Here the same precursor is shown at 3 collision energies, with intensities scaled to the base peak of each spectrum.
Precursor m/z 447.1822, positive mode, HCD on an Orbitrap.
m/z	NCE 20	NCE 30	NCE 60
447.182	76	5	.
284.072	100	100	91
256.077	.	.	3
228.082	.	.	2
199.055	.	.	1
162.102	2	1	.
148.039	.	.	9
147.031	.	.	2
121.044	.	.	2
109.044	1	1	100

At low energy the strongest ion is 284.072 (C16H11FNO3+), but at high energy 109.044 (C7H6F+) outgrows it.
Q: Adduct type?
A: [M+H]+
Q: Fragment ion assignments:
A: 284.072 C16H11FNO3+, 109.044 C7H6F+
Q: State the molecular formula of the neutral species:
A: C25H23FN4O3
Q: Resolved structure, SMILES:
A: O=C(c1ccc2c(c1)N(Cc1ccc(F)cc1)C(=O)CO2)N1CCN(c2ccccn2)CC1
Q: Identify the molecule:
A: 4-[(4-FLUOROPHENYL)METHYL]-6-[4-(PYRIDIN-2-YL)PIPERAZINE-1-CARBONYL]-3,4-DIHYDRO-2H-1,4-BENZOXAZIN-3-ONE
